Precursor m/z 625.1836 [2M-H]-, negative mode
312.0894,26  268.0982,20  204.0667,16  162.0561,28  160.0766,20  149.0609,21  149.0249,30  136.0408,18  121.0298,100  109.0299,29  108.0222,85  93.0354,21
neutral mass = 313.0950
formula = C17H15NO5
fragments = 149.0249 C8H5O3-; 121.0298 C7H5O2-; 108.0222 C6H4O2-
smiles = CC1Oc2ccccc2OC1C(=O)Nc1cccc(C(=O)O)c1
instrument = Bruker timsTOF Pro 2
collision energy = 60 eV
ccs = 248.0
